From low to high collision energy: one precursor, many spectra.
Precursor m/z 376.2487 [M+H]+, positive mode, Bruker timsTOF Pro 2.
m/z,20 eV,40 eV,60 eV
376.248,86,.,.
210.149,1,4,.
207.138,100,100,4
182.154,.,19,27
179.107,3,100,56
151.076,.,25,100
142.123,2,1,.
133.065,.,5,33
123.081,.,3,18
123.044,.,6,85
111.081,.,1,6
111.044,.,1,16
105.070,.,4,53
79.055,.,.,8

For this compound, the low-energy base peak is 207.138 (C13H19O2+) and the high-energy base peak is 151.076 (C9H11O2+).
Q: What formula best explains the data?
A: C22H33NO4
Q: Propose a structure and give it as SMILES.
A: CCOc1ccc(C(C)(C)C(=O)N2CCC3(CCCOC3)C2)cc1OCC
